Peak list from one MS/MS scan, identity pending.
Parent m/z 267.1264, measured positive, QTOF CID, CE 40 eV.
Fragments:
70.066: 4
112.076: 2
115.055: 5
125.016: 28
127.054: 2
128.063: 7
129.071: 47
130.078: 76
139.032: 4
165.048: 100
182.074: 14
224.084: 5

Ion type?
[M+H]+
Which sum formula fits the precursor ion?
C14H20ClN2O+
Proposed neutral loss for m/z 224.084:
C2H5N
Formula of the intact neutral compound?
C14H19ClN2O
Resolved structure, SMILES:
c1(C2CCCN2C(=O)CCNC)ccccc1Cl
